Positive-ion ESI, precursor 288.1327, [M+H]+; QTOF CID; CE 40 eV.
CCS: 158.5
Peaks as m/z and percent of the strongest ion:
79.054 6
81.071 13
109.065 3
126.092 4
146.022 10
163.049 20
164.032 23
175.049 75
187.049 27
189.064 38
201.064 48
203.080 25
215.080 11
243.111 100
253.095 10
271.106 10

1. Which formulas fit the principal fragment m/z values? 243.111 C12H14F3N2+; 201.064 C9H8F3N2+; 175.049 C7H6F3N2+
2. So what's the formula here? C13H16F3N3O
3. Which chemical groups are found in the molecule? amide, pyridine, piperidine, trifluoromethyl
4. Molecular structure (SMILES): CC1CCC(C(N)=O)CN1c1cc(C(F)(F)F)ccn1
